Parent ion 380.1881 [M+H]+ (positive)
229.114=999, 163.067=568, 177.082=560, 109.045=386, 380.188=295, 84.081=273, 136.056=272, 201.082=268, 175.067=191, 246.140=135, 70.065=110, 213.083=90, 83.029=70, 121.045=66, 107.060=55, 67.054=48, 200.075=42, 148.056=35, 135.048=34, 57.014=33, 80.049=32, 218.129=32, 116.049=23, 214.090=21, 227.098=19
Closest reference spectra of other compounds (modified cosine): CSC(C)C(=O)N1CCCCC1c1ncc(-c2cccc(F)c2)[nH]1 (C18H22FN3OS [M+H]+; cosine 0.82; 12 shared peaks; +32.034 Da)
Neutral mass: 379.1808
Suggest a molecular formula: C21H22FN5O
Assign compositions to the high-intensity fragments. 246.140 C14H17FN3+; 229.114 C14H14FN2+; 201.082 C12H10FN2+; 177.082 C10H10FN2+; 175.067 C10H8FN2+; 163.067 C9H8FN2+; 109.045 C7H6F+; 84.081 C5H10N+
Q: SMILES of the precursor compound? O=C(CCc1cncnc1)N1CCCCC1c1ncc(-c2cccc(F)c2)[nH]1
Which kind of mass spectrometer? Orbitrap ID-X, MSn scans merged into one pseudo-MS2
Which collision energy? merged NCE 20/40/45/60
